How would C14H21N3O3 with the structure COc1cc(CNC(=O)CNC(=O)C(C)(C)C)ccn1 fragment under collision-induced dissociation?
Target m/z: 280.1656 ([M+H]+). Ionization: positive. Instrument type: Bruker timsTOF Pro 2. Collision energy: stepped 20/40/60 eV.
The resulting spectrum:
strong (>30%): 139.088 280.167
medium (5-30%): 196.109 123.062 142.087 110.061 114.092 137.072
Ion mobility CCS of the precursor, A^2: 164.6
